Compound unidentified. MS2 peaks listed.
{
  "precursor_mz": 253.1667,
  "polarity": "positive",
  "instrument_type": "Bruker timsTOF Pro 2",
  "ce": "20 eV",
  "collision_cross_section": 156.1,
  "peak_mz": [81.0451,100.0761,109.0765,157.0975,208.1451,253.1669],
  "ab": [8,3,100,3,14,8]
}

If [M+H]+ is correct, the neutral compound is 253.1667 - 1.0073 = 252.1594 Da.
Filtering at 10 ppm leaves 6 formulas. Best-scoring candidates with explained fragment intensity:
C9H21FN4O3 -1.4 ppm, 3%
C12H20N4O2 +3.2 ppm, 100%
C10H25N2O3P -3.4 ppm, 3%
Fragment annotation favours C12H20N4O2, with a +3.2 ppm error and RDBE of 5.
Top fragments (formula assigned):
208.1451 C11H18N3O+, loss of formamide (or NH3 + CO) (CH3NO)
109.0765 C6H9N2+, loss of C6H12N2O2
100.0761 C5H10NO+, loss of C7H11N3O
81.0451 C4H5N2+, loss of C8H16N2O2
Substructures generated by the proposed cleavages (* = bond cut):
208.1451 *C1CC(OC)CN1Cc1ccnn1CC
109.0765 *Cc1ccnn1CC
100.0761 *C1CC(OC)CN1*
The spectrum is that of (2S,4S)-1-[(1-ethyl-1H-pyrazol-5-yl)methyl]-4-methoxypyrrolidine-2-carboxamide, C12H20N4O2, SMILES CCn1nccc1CN1CC(OC)CC1C(N)=O.
